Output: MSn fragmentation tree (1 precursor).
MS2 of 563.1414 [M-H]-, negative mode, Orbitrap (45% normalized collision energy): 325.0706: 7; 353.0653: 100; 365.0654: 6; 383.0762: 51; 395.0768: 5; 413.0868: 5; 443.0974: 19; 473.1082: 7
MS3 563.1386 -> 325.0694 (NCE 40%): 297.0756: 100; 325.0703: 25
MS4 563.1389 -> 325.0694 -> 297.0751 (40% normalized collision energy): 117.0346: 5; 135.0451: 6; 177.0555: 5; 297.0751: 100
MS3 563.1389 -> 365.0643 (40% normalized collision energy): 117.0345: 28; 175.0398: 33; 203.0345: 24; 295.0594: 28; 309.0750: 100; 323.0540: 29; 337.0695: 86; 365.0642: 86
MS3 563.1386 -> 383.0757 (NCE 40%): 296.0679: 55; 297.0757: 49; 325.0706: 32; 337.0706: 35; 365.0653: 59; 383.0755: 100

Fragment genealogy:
C26H27O14- -(C8H14O8)-> C18H13O6- -(CO)-> C17H13O5-
C26H27O14- -(C6H14O7)-> C20H13O7-
C26H27O14- -(C6H12O6)-> C20H15O8-
formula: C26H28O14
class: Phenylpropanoids and polyketides > Flavonoids > Flavonoid glycosides
np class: Shikimates and Phenylpropanoids / Flavonoids / Flavones
smiles: O=c1cc(-c2ccc(O)cc2)oc2c(C3OCC(O)C(O)C3O)c(O)c(C3OC(CO)C(O)C(O)C3O)c(O)c12
name: Vicenin 3
reported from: Passiflora incarnata, Vitex polygama and others
